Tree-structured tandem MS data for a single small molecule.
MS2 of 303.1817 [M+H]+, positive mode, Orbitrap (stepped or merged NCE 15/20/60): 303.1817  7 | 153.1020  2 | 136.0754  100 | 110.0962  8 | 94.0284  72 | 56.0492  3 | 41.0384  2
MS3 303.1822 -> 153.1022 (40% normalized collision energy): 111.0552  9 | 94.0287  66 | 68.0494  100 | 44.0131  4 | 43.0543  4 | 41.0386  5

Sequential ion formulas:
C16H23N4O2+ -(C8H10N2O)-> C8H13N2O+
Q: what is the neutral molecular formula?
C16H22N4O2
Report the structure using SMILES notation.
Cc1nc(C2(NC(=O)c3cccn3C(C)C)CCCC2)no1
